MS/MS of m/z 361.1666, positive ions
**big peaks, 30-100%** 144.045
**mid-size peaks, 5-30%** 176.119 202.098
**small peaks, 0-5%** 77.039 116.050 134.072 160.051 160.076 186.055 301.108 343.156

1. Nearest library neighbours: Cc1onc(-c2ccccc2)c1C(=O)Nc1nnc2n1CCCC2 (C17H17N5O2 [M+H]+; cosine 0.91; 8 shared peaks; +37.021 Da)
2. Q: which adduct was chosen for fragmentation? [M+H]+
3. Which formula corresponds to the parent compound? C21H20N4O2
4. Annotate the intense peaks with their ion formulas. 301.108 C18H13N4O+, 202.098 C11H12N3O+, 176.119 C10H14N3+, 160.051 C8H6N3O+, 144.045 C9H6NO+
5. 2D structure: CCCn1c(NC(=O)c2c(-c3ccccc3)noc2C)nc2ccccc21
6. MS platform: Bruker timsTOF Pro 2
7. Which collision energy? 40 eV
8. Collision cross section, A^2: 183.0
